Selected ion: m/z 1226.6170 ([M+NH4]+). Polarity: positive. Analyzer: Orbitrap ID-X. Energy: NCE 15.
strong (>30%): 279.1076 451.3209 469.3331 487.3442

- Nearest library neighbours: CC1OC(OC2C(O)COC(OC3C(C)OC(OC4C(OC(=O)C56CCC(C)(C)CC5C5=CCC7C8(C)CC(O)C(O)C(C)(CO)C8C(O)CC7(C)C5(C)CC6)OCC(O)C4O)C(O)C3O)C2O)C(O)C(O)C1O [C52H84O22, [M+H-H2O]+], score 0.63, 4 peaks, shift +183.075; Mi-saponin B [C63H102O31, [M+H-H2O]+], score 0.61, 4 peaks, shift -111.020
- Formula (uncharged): C57H92O27
- Compound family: Lipids and lipid-like molecules > Prenol lipids > Terpene glycosides
- Predicted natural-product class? Terpenoids; Triterpenoids; Oleanane triterpenoids
- Which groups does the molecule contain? ester; alcohol; glycoside
- SMILES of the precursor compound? CC1OC(OC2C(OC(=O)C34CCC(C)(C)CC3C3=CCC5C6(C)CC(O)C(OC7OC(CO)C(O)C(O)C7O)C(C)(CO)C6C(O)CC5(C)C3(C)CC4)OCC(O)C2O)C(O)C(O)C1OC1OCC(O)C(OC2OCC(O)(CO)C2O)C1O
- Assigned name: Butyroside A
